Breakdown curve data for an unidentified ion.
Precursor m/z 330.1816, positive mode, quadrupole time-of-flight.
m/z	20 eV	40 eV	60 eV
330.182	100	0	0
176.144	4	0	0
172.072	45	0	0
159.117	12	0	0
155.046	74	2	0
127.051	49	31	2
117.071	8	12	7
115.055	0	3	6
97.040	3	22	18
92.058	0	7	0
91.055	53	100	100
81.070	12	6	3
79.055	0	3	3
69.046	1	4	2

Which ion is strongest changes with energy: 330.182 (C18H24N3O3+) at the low end, 91.055 (C7H7+) at the high end.
{"adduct": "[M+H]+", "formula": "C18H23N3O3", "smiles": "Cc1noc(COCC(=O)NCC2(Cc3ccccc3)CCC2)n1"}
